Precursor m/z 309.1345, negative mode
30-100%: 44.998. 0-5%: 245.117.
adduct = [M+HCOO]-
candidate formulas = C15H20O4 (+0.5 ppm), C13H22F2OS (+1.3 ppm), C8H17F5N4 (-3.9 ppm), C9H21N4O3P (+4.4 ppm), C16H16N4 (-4.5 ppm); 8 CHNOPSFCl formulas within 5 ppm
formula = C15H20O4
fragments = 245.117 C15H17O3-, 44.998 CHO2-
name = 3a-hydroxy-3,5a,9-trimethyl-3,4,5,6,7,9b-hexahydrobenzo[g][1]benzofuran-2,8-dione
smiles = O=C1CCC2(C)CCC3(O)C(C)C(=O)OC3C2=C1C
instrument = Orbitrap ID-X
collision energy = NCE 20
